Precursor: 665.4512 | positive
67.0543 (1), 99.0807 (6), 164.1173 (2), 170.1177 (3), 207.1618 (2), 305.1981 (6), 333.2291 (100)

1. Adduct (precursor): [2M+H]+
2. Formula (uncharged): C18H28N4O2
3. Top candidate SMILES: COCC1(C(=O)N2CCn3c(C4CCCC4)nnc3C2C)CCC1
4. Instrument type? Bruker timsTOF Pro 2
5. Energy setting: 60 eV
6. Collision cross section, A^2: 265.9
